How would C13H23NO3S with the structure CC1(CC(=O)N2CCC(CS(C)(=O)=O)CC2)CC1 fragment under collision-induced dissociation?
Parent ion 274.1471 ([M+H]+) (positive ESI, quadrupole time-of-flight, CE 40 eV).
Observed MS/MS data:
[79.055, 38] C6H7+
[81.001, 20] CH5O2S+
[81.070, 67] C6H9+
[82.066, 100] C5H8N+
[95.050, 37] C6H7O+
[98.097, 17] C6H12N+
[124.076, 13] C7H10NO+
[178.091, 15] C7H16NO2S+
